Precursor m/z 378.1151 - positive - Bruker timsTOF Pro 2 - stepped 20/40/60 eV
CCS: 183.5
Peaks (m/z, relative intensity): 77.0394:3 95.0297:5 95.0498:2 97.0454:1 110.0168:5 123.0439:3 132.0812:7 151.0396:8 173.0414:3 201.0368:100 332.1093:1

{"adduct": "[M+H]+", "formula": "C19H17F2NO5", "smiles": "COc1ccc(C(=O)NC2(C(=O)O)Cc3ccccc3C2)cc1OC(F)F"}
